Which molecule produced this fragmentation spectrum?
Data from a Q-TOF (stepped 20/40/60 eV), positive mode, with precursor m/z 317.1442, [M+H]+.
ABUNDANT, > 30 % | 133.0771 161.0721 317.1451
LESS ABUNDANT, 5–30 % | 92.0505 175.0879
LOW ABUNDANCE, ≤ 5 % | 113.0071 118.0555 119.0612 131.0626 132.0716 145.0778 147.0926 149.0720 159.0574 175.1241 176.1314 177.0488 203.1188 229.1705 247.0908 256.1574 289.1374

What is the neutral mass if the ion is [M+H]+? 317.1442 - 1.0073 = 316.1369 Da.
formula_candidates=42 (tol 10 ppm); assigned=C16H20N4OS; error=+3.6 ppm; rdbe=9
The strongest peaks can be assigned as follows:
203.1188 C12H15N2O+, loss of C4H6N2S
176.1314 C11H16N2+, loss of C5H5N2OS
175.1241 C11H15N2+, loss of C5H6N2OS
175.0879 C10H11N2O+, loss of C6H10N2S
161.0721 C9H9N2O+, loss of C7H12N2S
133.0771 C8H9N2+, loss of C8H12N2OS
92.0505 C6H6N+, loss of C10H15N3OS
Output: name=1-(4-ethyl-1,2,3-thiadiazole-5-carbonyl)-2,5-dimethyl-2,3,4,5-tetrahydro-1H-1,5-benzodiazepine; formula=C16H20N4OS; smiles=CCc1nnsc1C(=O)N1c2ccccc2N(C)CCC1C
